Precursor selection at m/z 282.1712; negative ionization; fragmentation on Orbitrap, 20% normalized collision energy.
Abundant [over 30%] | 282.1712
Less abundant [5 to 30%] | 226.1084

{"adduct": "[M-H]-", "formula": "C15H25NO4", "smiles": "CC(C)(C)OC(=O)N1CCC2(CCC(C(=O)O)CC2)C1"}
